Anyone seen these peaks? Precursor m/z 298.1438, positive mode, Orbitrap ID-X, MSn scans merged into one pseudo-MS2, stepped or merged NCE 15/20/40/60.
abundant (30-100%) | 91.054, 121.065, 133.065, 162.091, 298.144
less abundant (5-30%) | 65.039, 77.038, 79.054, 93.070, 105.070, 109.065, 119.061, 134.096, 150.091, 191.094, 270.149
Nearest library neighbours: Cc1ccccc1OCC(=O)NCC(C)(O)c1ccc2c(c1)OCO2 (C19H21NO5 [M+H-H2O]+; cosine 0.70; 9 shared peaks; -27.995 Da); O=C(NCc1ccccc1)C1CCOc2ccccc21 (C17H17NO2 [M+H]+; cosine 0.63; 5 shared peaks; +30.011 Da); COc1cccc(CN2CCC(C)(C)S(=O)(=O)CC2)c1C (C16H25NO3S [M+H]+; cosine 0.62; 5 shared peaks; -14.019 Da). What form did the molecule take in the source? [M+H-H2O]+. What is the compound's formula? C18H21NO4. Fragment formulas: 270.149 C17H20NO2+, 162.091 C10H12NO+, 150.091 C9H12NO+, 134.096 C9H12N+, 133.065 C9H9O+, 121.065 C8H9O+, 105.070 C8H9+, 91.054 C7H7+. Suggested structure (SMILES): Cc1ccccc1OCC(=O)NCC(O)(c1ccco1)C1CC1.
